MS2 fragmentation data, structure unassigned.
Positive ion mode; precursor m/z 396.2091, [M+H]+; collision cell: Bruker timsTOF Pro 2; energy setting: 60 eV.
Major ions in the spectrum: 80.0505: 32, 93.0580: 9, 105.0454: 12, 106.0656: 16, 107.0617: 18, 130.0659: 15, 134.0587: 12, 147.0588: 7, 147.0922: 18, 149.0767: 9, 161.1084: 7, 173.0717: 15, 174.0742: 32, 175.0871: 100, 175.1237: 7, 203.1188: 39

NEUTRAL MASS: 395.2009
PRECURSOR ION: C23H27FN3O2+
FRAGMENTS: 175.0871 C10H11N2O+; 149.0767 C10H10F+; 147.0922 C9H11N2+; 134.0587 C8H8NO+; 106.0656 C7H8N+
FORMULA: C23H26FN3O2
RDBE: 12
GROUPS: amide, lactam, benzene ring, pyridine, aryl fluoride
SMILES: CCN1C(=O)CCC(C(=O)N2CCc3cc(F)cc(C)c3C2)C1c1ccncc1
